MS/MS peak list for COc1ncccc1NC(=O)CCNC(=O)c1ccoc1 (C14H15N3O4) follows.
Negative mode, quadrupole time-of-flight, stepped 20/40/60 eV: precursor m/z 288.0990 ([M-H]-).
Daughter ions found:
m/z 108.033: 1.00 <C5H4N2O->, m/z 110.025: 0.25 <C5H4NO2->, m/z 123.056: 0.58 <C6H7N2O->, m/z 145.041: 0.09 <C8H5N2O->, m/z 177.067: 0.45 <C9H9N2O2->,
m/z 288.099: 0.28 <C14H14N3O4->
CCS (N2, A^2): 165.2
